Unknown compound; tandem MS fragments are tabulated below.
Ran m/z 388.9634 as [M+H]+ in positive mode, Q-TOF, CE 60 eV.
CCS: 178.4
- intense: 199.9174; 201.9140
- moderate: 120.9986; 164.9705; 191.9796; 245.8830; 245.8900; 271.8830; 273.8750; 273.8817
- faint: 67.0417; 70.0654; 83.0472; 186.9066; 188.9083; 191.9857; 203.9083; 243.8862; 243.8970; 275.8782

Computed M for [M+H]+: 388.9634 - 1.0073 = 387.9561
Elemental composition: C13H13BrN2O3S2, +2.6 ppm, RDBE 8.
Identify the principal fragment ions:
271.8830 C8H3BrNOS2+, loss of C5H11NO2
164.9705 C7H3NS2+, loss of C6H11BrNO3
83.0472 C5H7O+, loss of C8H7BrN2O2S2
70.0654 C4H8N+, loss of C9H6BrNO3S2
67.0417 C4H5N+, loss of C9H9BrNO3S2
Fragment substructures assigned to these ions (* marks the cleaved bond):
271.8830 *C(=O)c1csc(-c2ccc(Br)s2)n1
164.9705 *c1csc(-c2ccc(*)s2)n1
83.0472 *CC1(*)CCOC1
Identified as O=C(NC1(CO)CCOC1)c1csc(-c2ccc(Br)s2)n1 (molecular formula C13H13BrN2O3S2).
